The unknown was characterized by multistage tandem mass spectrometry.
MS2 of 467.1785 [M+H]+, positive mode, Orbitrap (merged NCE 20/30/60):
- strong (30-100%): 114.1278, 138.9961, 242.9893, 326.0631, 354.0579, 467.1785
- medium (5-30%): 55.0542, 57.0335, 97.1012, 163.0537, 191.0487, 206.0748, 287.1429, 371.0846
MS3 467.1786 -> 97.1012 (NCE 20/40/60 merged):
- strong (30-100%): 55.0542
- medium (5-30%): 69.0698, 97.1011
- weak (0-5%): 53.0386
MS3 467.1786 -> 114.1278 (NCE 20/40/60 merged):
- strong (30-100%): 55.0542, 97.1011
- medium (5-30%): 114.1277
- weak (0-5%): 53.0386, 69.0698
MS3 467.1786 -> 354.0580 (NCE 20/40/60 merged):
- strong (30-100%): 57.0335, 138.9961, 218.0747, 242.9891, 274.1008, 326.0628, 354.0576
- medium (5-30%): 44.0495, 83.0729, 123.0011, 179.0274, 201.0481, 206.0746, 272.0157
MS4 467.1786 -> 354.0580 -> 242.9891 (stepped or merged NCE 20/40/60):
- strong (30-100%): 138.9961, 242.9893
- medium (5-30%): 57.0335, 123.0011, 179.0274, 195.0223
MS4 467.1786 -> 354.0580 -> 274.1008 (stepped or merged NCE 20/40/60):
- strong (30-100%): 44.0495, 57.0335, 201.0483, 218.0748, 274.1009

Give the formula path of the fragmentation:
C21H31N4O4S2+ -(C14H18N4O4S2)-> C7H13+
C21H31N4O4S2+ -(C14H15N3O4S2)-> C7H16N+
C21H31N4O4S2+ -(C7H15N)-> C14H16N3O4S2+ -(C6H9NO)-> C8H7N2O3S2+
{"formula": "C21H30N4O4S2", "class": "Organoheterocyclic compounds > Piperidines > Piperidinecarboxylic acids and derivatives", "name": "1-{[4-(5-ETHYL-1,2,4-OXADIAZOL-3-YL)THIOPHEN-2-YL]SULFONYL}-N-(4-METHYLCYCLOHEXYL)PIPERIDINE-3-CARBOXAMIDE", "smiles": "CCc1nc(-c2csc(S(=O)(=O)N3CCCC(C(=O)NC4CCC(C)CC4)C3)c2)no1"}
